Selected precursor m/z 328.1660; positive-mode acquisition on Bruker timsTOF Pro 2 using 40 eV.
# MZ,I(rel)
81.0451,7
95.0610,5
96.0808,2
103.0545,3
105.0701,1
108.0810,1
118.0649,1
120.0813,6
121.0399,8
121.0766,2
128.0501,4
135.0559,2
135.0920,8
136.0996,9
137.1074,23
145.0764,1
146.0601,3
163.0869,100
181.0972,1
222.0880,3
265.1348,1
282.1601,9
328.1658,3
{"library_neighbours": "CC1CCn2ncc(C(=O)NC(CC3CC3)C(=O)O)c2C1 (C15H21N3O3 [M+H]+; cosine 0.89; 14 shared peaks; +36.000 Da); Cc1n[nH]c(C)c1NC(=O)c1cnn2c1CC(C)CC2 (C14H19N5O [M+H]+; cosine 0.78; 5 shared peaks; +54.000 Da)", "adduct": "[M+H]+", "formula": "C18H21N3O3", "diagnostic_ions": "120.0813 = phenylalanine immonium", "groups": "carboxylic acid, amide, benzene ring, pyrazole", "smiles": "C1Cn2ncc(C(=O)NC(Cc3ccccc3)C(=O)O)c2CC1C"}
